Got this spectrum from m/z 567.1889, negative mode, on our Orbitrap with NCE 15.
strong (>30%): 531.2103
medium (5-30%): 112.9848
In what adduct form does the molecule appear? [M+Cl]-
Deduce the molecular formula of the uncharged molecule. C29H27F3N6O
Give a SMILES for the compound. c1n[nH]c2ncc(C#Cc3cc(C(=O)Nc4ccc(CN5CCN(C)CC5)c(C(F)(F)F)c4)ccc3C)cc12
